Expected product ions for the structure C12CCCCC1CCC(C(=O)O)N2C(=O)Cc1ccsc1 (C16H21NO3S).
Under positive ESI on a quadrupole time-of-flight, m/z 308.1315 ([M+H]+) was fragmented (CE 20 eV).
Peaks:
97.0118 5
138.1286 17
184.1340 100
262.1263 21
290.1215 5
308.1319 25
